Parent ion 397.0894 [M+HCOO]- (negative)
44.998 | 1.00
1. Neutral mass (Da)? 352.0915
2. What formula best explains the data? C16H20N2O3S2
3. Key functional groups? sulfone; alcohol; tertiary amine; benzene ring; piperidine; thiazole
4. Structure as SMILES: O=S1(=O)CC(O)C(N2CCC(c3nc4ccccc4s3)CC2)C1
5. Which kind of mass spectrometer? Orbitrap ID-X
6. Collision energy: NCE 15%
